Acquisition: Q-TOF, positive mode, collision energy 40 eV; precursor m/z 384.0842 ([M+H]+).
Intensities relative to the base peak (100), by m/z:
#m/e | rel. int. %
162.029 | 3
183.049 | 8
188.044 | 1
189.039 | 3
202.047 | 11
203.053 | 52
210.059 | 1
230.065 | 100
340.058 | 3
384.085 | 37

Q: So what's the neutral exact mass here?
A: 383.0761
Q: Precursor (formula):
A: C16H14ClF3N5O+
Q: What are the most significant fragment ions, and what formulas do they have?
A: 230.065 C8H7F3N5+
Q: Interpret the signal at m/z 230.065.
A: C8H7F3N5+
Q: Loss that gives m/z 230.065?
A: C8H7ClO
Q: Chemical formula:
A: C16H13ClF3N5O
Q: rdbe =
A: 11
Q: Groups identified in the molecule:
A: benzene ring; morpholine; pyrimidine; trifluoromethyl; aryl chloride
Q: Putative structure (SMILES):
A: FC(F)(F)c1cc(N2CCOC(c3cccc(Cl)c3)C2)n2ncnc2n1
Q: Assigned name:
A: 2-(3-chlorophenyl)-4-[5-(trifluoromethyl)-[1,2,4]triazolo[1,5-a]pyrimidin-7-yl]morpholine
